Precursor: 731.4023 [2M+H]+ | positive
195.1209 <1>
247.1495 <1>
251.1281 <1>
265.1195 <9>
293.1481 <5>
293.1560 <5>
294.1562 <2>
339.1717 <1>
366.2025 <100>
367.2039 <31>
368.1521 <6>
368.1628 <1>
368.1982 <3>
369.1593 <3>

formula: C19H23N7O
precursor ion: C38H47N14O2+
fragments: 366.2025 C19H24N7O+, 265.1195 C14H13N6+
rdbe: 12
smiles: N(C)(C)C(=O)c1nc(C)c(C)c(N2CCC(Nc3ccnc(C#N)c3)C2)n1
instrument: Bruker timsTOF Pro 2
collision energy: 60 eV
ccs: 258.4
